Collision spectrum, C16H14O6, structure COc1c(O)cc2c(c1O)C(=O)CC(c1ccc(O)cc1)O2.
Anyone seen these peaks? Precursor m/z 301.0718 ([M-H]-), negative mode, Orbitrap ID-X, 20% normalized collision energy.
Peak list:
strong (>30%): 286.047 [C15H10O6-] 301.071 [C16H13O6-]
medium (5-30%): 165.990 [C7H2O5-] 181.013 [C8H5O5-]
weak (<5%): 93.034 [C6H5O-] 119.050 [C8H7O-] 207.029 [C10H7O5-]
